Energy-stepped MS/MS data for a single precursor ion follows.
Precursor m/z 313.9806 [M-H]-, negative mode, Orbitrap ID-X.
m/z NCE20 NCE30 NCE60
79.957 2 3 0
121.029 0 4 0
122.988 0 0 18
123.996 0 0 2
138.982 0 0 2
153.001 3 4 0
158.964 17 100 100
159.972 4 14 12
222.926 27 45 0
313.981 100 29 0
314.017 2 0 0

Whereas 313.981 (C13H10Cl2NO2S-) is the most intense fragment under gentle conditions, 158.964 (C6H3Cl2N-) prevails under harsh ones.
{"fragments": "222.926 C6H3Cl2NO2S-, 159.972 C6H4Cl2N-, 158.964 C6H3Cl2N-, 122.988 C6H2ClN-", "formula": "C13H11Cl2NO2S", "smiles": "O=S(=O)(Cc1ccccc1)Nc1ccc(Cl)cc1Cl"}
